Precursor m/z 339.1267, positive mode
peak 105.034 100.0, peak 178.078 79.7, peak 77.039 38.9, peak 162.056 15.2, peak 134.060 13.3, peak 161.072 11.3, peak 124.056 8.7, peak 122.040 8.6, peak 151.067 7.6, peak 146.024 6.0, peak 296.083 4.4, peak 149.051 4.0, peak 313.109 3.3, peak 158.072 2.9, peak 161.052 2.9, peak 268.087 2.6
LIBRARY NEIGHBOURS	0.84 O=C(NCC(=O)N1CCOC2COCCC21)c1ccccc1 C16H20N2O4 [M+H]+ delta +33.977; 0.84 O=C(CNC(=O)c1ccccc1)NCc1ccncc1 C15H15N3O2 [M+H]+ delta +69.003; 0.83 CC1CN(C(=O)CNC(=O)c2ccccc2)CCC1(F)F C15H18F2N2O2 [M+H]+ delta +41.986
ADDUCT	[M+H]+
CANDIDATE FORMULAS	C15H24F2O2S2 (+2.5 ppm), C10H20ClFN8S (-2.9 ppm), C18H15FN4O2 (+4.5 ppm), C14H20F2O7 (+5.1 ppm), C18H23FOS2 (+5.9 ppm); 73 CHNOPSFCl formulas within 10 ppm
FORMULA	C18H15FN4O2
FRAGMENTS	178.078 C9H9FN3+; 162.056 C9H8NO2+; 134.060 C8H8NO+; 105.034 C7H5O+; 77.039 C6H5+
GROUPS	amide, benzene ring, pyrazole, aryl fluoride
SMILES	c1ccc(F)c(-n2cc(NC(=O)CNC(=O)c3ccccc3)cn2)c1
NAME	N-[1-(2-fluorophenyl)-1H-pyrazol-4-yl]-2-(phenylformamido)acetamide
INSTRUMENT	Bruker timsTOF Pro 2
COLLISION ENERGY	20/40/60 eV combined
CCS	185.4
